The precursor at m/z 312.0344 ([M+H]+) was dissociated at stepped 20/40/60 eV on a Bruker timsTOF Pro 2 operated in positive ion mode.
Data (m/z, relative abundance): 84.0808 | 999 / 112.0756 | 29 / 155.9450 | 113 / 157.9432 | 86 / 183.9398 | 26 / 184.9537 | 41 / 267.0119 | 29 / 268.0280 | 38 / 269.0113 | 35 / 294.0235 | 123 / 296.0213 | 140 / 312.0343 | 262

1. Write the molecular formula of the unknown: C12H14BrN3O2
2. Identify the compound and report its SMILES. O=C(NC1CCCCNC1=O)c1ccc(Br)cn1
